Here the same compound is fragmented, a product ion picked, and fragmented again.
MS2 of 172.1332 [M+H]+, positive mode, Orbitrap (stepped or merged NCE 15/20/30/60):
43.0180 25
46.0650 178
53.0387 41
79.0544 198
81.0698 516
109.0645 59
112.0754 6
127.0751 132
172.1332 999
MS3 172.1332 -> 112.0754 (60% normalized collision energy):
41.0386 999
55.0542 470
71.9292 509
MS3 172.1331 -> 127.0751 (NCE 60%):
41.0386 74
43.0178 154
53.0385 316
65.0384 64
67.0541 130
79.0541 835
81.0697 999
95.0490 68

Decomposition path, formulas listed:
C9H18NO2+ -(C3H8O)-> C6H10NO+
C9H18NO2+ -(C2H7N)-> C7H11O2+
- Elemental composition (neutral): C9H17NO2
- Output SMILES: CN(C)C1CCCC(C(=O)O)C1
